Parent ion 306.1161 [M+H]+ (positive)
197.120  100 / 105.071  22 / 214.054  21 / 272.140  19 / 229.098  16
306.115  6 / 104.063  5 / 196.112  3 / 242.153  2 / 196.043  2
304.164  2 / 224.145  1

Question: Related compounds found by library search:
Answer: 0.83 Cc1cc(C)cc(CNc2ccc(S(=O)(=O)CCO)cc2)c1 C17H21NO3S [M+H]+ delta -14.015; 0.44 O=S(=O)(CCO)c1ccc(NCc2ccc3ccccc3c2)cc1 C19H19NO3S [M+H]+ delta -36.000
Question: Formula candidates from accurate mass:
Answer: C16H19NO3S (+0.8 ppm), C6H15ClF3N9 (-0.9 ppm), C7H18F2N5O4P (+7.8 ppm); 38 CHNOPSFCl formulas within 10 ppm
Question: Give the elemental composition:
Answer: C16H19NO3S
Question: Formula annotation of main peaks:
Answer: 214.054 C9H12NO3S+, 197.120 C14H15N+, 105.071 C8H9+
Question: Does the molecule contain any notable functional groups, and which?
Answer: sulfone; alcohol; aniline nitrogen; benzene ring
Question: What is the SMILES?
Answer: Cc1ccccc1CNc1ccc(S(=O)(=O)CCO)cc1
Question: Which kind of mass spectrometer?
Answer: Bruker timsTOF Pro 2
Question: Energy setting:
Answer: 20 eV
Question: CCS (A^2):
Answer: 174.6
